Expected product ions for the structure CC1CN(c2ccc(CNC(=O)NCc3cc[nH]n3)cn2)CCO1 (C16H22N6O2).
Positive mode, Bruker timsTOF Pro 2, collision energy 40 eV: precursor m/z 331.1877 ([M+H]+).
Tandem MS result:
81.0447: 5 (C4H5N2+),
106.0652: 7,
120.0815: 6,
121.0768: 3 (C7H9N2+),
132.0692: 7 (C8H8N2+),
133.0762: 5 (C8H9N2+),
147.0936: 3 (C9H11N2+),
168.0935: 4,
176.0820: 9 (C9H10N3O+),
179.1194: 5 (C10H15N2O+),
191.1188: 100 (C11H15N2O+),
234.1253: 5 (C12H16N3O2+)
Collision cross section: 177.5
